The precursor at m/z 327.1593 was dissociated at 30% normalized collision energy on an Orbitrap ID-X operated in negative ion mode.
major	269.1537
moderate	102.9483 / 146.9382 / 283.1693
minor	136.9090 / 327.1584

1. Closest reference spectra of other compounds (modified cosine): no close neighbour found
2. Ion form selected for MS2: [M-H]-
3. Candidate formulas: C20H24O4 (-2.7 ppm), C13H29O7P (+4.5 ppm), C18H23F3O2 (+4.8 ppm), C13H24N6O2S (-4.8 ppm); 20 CHNOPSFCl formulas within 5 ppm
4. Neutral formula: C20H24O4
5. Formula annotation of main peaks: 283.1693 C19H23O2-; 269.1537 C18H21O2-
6. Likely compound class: Benzenoids > Benzene and substituted derivatives > Diphenylmethanes
7. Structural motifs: carboxylic acid; phenol; benzene ring
8. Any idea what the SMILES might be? Cc1cc(OCC(=O)O)cc(C)c1Cc1ccc(O)c(C(C)C)c1
9. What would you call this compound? Sobetirome
